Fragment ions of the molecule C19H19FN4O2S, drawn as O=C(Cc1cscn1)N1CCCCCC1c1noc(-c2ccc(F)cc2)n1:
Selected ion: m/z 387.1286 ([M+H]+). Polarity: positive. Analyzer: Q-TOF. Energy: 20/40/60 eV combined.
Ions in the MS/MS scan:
# +++ (over 30%)
98.0970 [C6H12N+],387.1295 [C19H20FN4O2S+]
# ++ (5 to 30%)
98.0064 [C4H4NS+],123.0248,223.0904 [C11H15N2OS+],262.1356 [C14H17FN3O+]
# + (up to 5%)
126.0013 [C5H4NOS+],369.1187 [C19H18FN4OS+]
Ion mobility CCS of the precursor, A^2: 194.7
